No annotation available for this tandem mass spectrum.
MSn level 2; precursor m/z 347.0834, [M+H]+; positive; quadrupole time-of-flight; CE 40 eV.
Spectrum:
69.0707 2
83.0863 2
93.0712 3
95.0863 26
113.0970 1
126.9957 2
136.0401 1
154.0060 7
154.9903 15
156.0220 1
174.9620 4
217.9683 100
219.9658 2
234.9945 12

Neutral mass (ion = [M+H]+): 347.0834 - 1.0073 = 346.0761 Da.
Accurate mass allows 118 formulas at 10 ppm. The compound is C14H19ClN2O4S (+2.1 ppm, 6 rings plus double bonds).
Interpretation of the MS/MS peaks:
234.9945 C7H8ClN2O3S+, loss of C7H12O
217.9683 C7H5ClNO3S+, loss of C7H15NO
174.9620 C6H4ClO2S+, loss of C8H16N2O2
154.0060 C7H5ClNO+, loss of C7H15NO3S
95.0863 C7H11+, loss of C7H9ClN2O4S
Observed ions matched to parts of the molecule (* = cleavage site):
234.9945 *NC(=O)c1ccc(S(N)(=O)=O)c(Cl)c1
217.9683 *C(=O)c1ccc(S(N)(=O)=O)c(Cl)c1
174.9620 *c1ccc(S(*)(=O)=O)c(Cl)c1
154.0060 *NC(=O)c1ccc(*)c(Cl)c1
Solution: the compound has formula C14H19ClN2O4S and SMILES CC1(C)CC(NC(=O)c2ccc(S(N)(=O)=O)c(Cl)c2)CCO1.
